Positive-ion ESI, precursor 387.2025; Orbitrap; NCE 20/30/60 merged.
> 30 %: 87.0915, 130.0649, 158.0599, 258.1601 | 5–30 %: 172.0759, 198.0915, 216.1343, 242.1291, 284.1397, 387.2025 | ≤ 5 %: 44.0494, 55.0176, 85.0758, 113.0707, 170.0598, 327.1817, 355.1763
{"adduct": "[M+H]+", "neutral_mass": "386.1954", "precursor_ion": "C20H27N4O4+", "fragments": "284.1397 C16H18N3O2+, 258.1601 C15H20N3O+, 198.0915 C13H12NO+, 130.0649 C9H8N+, 87.0915 C4H11N2+", "diagnostic_ions": "130.0649 = indolylmethyl (quinolinium)", "formula": "C20H26N4O4", "rdbe": "10", "groups": "ester, amide, methoxy, urea, benzene ring, indole, piperazine", "smiles": "COC(=O)C(C)NC(=O)N1CCN(C(=O)CCc2c[nH]c3ccccc23)CC1"}
